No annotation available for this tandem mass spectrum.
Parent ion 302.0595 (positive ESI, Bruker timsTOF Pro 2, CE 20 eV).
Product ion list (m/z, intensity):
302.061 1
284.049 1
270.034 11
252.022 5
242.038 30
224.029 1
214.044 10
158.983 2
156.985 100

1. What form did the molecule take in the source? [M+H]+
2. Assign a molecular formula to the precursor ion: C13H14ClFNO4+
3. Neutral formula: C13H13ClFNO4
4. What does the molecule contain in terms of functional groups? ester; amide; alcohol; methoxy; benzene ring; aryl fluoride; aryl chloride
5. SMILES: COC(=O)C1(NC(=O)c2cccc(Cl)c2F)CC(O)C1
6. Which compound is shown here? methyl (1s,3s)-1-(3-chloro-2-fluorobenzamido)-3-hydroxycyclobutane-1-carboxylate
